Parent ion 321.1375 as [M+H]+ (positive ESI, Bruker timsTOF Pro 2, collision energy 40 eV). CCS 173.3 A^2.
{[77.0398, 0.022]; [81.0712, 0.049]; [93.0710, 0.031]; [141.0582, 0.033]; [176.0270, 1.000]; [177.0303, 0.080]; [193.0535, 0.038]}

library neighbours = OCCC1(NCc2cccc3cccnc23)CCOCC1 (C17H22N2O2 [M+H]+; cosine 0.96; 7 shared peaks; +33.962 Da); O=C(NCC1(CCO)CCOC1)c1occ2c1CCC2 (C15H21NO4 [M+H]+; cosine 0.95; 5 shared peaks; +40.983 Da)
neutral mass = 320.1292
candidate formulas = C17H21ClN2O2 (+3.3 ppm), C22H21Cl (-9.2 ppm), C11H20N4O7 (-9.3 ppm); 49 CHNOPSFCl formulas within 10 ppm
formula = C17H21ClN2O2
fragments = 193.0535 C10H10ClN2+; 176.0270 C10H7ClN+; 141.0582 C10H7N+; 93.0710 C7H9+; 81.0712 C6H9+
diagnostic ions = 77.0398 = phenyl
rdbe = 8
smiles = OCCC1(NCc2cc(Cl)cc3cccnc23)CCOCC1
